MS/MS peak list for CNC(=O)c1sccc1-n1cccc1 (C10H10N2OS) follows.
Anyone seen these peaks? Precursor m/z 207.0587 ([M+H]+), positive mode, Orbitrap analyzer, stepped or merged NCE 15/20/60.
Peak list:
95.0488=24, 104.0491=600, 121.0104=125, 148.0213=198, 174.0245=24, 174.0377=107, 176.0166=999, 207.0589=42
